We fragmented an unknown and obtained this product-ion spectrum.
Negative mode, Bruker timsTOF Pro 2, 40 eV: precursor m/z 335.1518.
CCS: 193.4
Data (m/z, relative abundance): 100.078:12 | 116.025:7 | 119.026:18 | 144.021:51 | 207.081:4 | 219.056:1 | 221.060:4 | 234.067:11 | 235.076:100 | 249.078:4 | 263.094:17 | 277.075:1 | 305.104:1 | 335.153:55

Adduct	[M-H]-
Formula	C19H20N4O2
Smiles	n1cc(C#N)ccc1NC(=O)c1ccc(CN(C)C(=O)C(C)C)cc1
